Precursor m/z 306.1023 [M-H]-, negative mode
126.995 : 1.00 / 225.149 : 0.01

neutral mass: 307.1088
formula: C15H18ClN3O2
groups: amide, benzene ring, pyrazole, aryl chloride
smiles: Cc1cc(NC(=O)CCCOc2ccccc2Cl)n(C)n1
instrument: Bruker timsTOF Pro 2
collision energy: stepped 20/40/60 eV
ccs: 187.7
